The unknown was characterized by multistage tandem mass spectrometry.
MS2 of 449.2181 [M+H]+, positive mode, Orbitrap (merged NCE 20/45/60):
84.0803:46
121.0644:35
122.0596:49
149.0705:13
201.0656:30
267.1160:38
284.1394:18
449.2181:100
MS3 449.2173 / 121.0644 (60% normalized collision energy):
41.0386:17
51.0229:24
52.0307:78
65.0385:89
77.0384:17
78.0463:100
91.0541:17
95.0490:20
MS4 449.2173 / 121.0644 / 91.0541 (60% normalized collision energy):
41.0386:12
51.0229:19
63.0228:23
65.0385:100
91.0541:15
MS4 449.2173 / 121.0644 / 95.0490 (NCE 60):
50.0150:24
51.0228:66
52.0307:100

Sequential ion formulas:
C25H29N4O4+, minus C17H20N4O3 gives C8H9O+, minus CH2O gives C7H7+
C25H29N4O4+, minus C17H20N4O3 gives C8H9O+, minus C2H2 gives C6H7O+
1. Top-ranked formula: C25H28N4O4
2. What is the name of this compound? 1-[1-(4-METHOXYPHENYL)-6-OXO-1,6-DIHYDROPYRIDAZIN-3-YL]-N-[(3-METHOXYPHENYL)METHYL]PIPERIDINE-3-CARBOXAMIDE
3. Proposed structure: COc1ccc(-n2nc(N3CCCC(C(=O)NCc4cccc(OC)c4)C3)ccc2=O)cc1
